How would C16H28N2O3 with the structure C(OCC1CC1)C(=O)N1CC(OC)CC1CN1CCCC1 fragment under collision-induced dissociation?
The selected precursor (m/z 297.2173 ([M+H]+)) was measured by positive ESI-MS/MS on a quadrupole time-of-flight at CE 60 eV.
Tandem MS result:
{67.042, 80}
{80.050, 243}
{82.065, 1000}
{84.081, 165}
{94.066, 365}
{97.066, 57}
{108.081, 72}
{110.097, 50}
{114.092, 238}
{120.081, 88}
{124.076, 73}
{126.091, 46}
{134.098, 46}
{136.113, 46}
{142.087, 55}
{172.098, 333}
CCS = 173.1
